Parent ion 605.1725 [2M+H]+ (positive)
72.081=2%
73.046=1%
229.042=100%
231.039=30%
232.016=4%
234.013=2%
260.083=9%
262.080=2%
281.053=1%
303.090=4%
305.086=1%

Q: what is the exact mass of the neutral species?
302.0822
Predicted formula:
C16H15ClN2O2
Formula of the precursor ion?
C32H31Cl2N4O4+
SMILES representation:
c1ccc2c3c(cc(Cl)c2c1)C1CC(C)(O3)N(C)C(=O)N1
Which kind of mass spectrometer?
Bruker timsTOF Pro 2
Which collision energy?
60 eV
Collision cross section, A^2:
228.2
